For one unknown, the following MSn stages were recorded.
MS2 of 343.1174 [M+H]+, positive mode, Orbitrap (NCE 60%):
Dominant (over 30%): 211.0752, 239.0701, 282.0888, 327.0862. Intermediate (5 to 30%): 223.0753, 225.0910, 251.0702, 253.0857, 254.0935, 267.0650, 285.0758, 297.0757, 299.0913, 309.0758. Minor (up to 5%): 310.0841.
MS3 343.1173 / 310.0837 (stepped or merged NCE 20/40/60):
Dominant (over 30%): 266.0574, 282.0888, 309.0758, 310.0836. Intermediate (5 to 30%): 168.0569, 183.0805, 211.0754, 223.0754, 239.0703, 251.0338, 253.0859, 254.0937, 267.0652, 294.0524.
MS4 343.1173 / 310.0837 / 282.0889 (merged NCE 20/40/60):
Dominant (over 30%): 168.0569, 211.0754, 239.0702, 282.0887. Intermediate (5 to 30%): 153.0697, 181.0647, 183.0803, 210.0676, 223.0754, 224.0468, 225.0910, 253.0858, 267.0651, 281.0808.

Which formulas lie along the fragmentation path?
C19H19O6+, minus CH5O gives C18H14O5+, minus CO gives C17H14O4+
1. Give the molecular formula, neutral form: C19H18O6
2. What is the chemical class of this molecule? Flavonoids
3. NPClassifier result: Shikimates and Phenylpropanoids / Flavonoids / Flavonols
4. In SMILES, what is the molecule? COc1ccc(-c2oc3cc(OC)cc(OC)c3c(=O)c2OC)cc1
5. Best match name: Tetramethylkaempferol
